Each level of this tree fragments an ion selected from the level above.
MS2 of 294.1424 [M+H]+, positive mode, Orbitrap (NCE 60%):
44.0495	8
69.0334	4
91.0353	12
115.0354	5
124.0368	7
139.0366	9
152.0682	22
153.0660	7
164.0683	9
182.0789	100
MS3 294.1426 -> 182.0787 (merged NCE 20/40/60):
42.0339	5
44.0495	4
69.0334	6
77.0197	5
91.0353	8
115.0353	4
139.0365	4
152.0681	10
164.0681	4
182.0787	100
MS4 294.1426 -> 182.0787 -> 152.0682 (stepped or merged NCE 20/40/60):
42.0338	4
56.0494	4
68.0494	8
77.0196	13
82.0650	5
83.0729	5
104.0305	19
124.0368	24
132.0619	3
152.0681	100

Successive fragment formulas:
C12H19F3N3O2+ -(C5H8N2O)-> C7H11F3NO+ -(CH2O)-> C6H9F3N+
FORMULA	C12H18F3N3O2
SMILES	CCCc1nc(CN2CCCC(O)(C(F)(F)F)C2)no1
